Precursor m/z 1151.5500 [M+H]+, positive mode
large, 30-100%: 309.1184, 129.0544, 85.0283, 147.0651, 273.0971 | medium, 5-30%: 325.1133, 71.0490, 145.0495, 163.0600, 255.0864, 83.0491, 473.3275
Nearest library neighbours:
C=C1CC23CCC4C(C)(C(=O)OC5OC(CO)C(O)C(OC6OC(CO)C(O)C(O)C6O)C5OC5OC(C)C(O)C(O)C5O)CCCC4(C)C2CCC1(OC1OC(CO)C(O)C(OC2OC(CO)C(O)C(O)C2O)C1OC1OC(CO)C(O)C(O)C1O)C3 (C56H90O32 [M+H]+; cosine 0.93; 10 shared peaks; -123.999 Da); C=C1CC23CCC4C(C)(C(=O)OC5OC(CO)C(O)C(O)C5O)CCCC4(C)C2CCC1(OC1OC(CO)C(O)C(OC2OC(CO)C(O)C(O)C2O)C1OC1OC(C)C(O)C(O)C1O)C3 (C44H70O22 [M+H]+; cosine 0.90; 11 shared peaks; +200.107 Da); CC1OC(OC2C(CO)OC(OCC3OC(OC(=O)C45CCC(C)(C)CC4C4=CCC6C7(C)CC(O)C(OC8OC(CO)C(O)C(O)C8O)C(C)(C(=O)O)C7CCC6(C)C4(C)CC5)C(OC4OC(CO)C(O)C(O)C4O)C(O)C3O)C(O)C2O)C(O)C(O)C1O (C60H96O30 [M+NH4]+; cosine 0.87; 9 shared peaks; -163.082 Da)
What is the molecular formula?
C54H86O26
Fragmentation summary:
325.1133 C12H21O10+, 309.1184 C12H21O9+, 273.0971 C12H17O7+, 147.0651 C6H11O4+, 145.0495 C6H9O4+, 129.0544 C6H9O3+, 85.0283 C4H5O2+, 71.0490 C4H7O+
Q: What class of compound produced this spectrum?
Prenol lipids / Terpene glycosides
Best-matching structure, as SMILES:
CC1OC(OC2C(CO)OC(OCC3OC(OC(=O)C45CCC6(C)C(=CCC7C8(C)CC(O)C(O)C(C)(C(=O)O)C8CCC76C)C4CC(C)(C)CC5O)C(OC4OC(CO)C(O)C(O)C4O)C(O)C3O)C(O)C2O)C(O)C(O)C1O
Which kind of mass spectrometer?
Orbitrap ID-X, MSn scans merged into one pseudo-MS2
Which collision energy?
merged NCE 15/20/40/60
